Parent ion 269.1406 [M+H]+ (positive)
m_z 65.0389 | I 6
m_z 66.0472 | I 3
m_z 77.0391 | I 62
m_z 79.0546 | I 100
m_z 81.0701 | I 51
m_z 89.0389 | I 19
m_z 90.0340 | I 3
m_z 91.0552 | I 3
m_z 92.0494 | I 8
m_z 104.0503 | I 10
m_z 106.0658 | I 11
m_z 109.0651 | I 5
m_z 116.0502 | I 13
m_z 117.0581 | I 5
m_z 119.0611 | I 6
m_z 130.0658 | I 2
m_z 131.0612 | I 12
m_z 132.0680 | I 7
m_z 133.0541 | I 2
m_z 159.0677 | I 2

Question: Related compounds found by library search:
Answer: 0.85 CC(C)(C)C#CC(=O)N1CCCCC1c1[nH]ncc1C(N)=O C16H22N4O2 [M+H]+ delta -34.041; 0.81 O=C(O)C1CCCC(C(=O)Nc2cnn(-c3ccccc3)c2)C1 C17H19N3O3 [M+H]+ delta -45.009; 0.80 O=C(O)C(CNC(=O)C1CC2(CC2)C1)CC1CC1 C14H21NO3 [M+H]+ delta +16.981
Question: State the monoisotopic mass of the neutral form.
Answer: 268.1324
Question: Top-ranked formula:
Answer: C15H16N4O
Question: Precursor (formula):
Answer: C15H17N4O+
Question: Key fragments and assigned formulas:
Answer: 81.0701 C6H9+; 79.0546 C6H7+; 77.0391 C6H5+
Question: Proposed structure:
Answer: O=C(Nc1ccccc1-n1ccnn1)C1C2CCCC21
Question: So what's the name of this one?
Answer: N-[2-(1H-1,2,3-triazol-1-yl)phenyl]bicyclo[3.1.0]hexane-6-carboxamide
Question: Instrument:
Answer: Bruker timsTOF Pro 2
Question: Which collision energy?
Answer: 60 eV
Question: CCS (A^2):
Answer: 166.0
